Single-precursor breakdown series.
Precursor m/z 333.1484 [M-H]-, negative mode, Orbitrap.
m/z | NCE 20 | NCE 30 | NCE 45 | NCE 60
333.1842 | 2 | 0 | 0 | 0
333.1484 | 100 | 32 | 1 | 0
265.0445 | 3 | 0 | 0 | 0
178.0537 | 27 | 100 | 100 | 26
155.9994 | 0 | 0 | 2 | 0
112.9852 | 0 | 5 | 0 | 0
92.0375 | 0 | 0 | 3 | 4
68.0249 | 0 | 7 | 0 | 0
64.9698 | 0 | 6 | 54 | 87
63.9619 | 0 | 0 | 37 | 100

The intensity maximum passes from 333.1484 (C14H25N2O5S-) at low energy to 63.9619 (O2S-) at high energy.
Which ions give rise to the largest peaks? 178.0537 C6H12NO3S-; 64.9698 HO2S-; 63.9619 O2S-. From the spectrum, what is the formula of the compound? C14H26N2O5S. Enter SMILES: CC1(C)CCN(S(=O)(=O)N2CCOC(C)(C)C2)C(C(=O)O)C1.
